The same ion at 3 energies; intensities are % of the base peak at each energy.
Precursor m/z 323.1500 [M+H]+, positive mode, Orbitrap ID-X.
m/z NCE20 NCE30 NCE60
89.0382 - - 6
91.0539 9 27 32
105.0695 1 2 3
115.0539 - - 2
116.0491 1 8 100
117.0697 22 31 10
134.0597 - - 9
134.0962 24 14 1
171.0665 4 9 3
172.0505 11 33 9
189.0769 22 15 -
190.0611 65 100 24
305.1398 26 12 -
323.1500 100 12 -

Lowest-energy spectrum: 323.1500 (C18H19N4O2+) on top. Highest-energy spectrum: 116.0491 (C8H6N+) on top.
Fragments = 305.1398 C18H17N4O+; 189.0769 C9H9N4O+; 172.0505 C9H6N3O+; 134.0962 C9H12N+; 117.0697 C9H9+; 116.0491 C8H6N+; 91.0539 C7H7+
Formula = C18H18N4O2
Smiles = O=C(NC(CO)Cc1ccccc1)c1cc(-c2ccccn2)n[nH]1
